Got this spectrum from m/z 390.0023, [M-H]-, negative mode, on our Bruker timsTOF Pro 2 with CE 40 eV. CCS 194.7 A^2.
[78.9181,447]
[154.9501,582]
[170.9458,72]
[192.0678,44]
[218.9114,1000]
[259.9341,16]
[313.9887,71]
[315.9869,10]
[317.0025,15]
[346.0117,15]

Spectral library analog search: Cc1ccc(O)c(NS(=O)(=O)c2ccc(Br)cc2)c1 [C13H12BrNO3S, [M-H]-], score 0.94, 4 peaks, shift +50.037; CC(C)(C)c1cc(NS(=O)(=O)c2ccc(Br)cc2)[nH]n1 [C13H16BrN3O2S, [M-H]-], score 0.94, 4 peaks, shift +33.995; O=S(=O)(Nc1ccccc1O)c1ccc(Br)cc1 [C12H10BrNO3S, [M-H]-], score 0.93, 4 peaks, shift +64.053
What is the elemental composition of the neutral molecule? C14H18BrNO5S
Formula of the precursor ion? C14H17BrNO5S-
Determine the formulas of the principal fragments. 313.9887 C12H13BrNO2S-, 218.9114 C6H4BrO2S-, 170.9458 C6H4BrO-, 154.9501 C6H4Br-, 78.9181 Br-
Please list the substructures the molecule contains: carboxylic acid; methoxy; sulfonamide; benzene ring; piperidine; aryl bromide
SMILES: c1cc(S(=O)(=O)N2CCC(OC)C(C)C2)c(Br)cc1C(=O)O
Proper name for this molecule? 3-bromo-4-[(4-methoxy-3-methylpiperidin-1-yl)sulfonyl]benzoic acid
